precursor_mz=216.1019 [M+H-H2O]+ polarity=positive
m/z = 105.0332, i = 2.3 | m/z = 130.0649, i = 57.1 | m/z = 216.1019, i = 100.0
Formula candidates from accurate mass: C13H15NO3 (0.0 ppm), C6H15N7OS (-3.0 ppm), C7H16N5O2P (+4.4 ppm), C10H16FNO4 (-4.9 ppm); 6 CHNOPSFCl formulas within 5 ppm. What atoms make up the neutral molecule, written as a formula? C13H15NO3. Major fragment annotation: 130.0649 C9H8N+. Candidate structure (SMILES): O=C(O)C1CCCN(C(=O)c2ccccc2)C1. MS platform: Orbitrap ID-X. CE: NCE 20%.
